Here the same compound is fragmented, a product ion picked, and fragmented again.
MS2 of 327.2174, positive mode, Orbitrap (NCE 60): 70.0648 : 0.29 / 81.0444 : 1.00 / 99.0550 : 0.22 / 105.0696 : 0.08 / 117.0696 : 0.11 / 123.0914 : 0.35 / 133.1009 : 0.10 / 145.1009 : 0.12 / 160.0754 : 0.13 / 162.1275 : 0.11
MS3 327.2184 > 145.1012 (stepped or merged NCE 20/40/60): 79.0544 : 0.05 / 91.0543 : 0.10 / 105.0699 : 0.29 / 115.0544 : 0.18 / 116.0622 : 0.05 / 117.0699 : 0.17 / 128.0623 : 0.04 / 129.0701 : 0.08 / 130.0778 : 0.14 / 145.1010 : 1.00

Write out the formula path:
C19H27N4O+ -(C8H14N4O)-> C11H13+
{"adduct": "[M+H]+", "formula": "C19H26N4O", "smiles": "CCc1ccc2c(c1)CCN(C(=O)NCc1ccn(C(C)C)n1)C2"}
